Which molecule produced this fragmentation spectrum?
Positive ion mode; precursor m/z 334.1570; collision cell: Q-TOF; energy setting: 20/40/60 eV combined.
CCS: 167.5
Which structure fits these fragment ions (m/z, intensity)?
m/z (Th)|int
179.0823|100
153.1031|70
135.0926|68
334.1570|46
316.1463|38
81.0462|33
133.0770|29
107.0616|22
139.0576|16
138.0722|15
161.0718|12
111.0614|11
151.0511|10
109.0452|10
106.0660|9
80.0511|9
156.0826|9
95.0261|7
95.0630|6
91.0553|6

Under [M+H]+, neutral M equals 334.1570 - 1.0073 = 333.1497 Da.
49 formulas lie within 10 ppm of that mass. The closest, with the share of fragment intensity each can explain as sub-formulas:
C15H25FNO4P -2.4 ppm, 100%
C17H20FN3O3 +2.6 ppm, 100%
C11H21FN7O2P +5.7 ppm, 100%
C10H17F2N9O2 +7.2 ppm, 100%
Equally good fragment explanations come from C17H20FN3O3 and C10H17F2N9O2. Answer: C17H20FN3O3, with +2.6 ppm error and RDBE 9.
The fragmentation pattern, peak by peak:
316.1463 C17H19FN3O2+, loss of water (H2O)
139.0576 C8H8FO+, loss of C9H13N3O2
138.0722 C8H9FN+, loss of C9H12N2O3
111.0614 C7H8F+, loss of C10H13N3O3
109.0452 C7H6F+, loss of C10H15N3O3; fluorobenzyl
The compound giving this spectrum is (2R,3R)-N-{[3-fluoro-4-(hydroxymethyl)phenyl]methyl}-2-(1H-pyrazol-5-yl)oxane-3-carboxamide, C17H20FN3O3, SMILES O=C(NCc1ccc(CO)c(F)c1)C1CCCOC1c1ccn[nH]1.
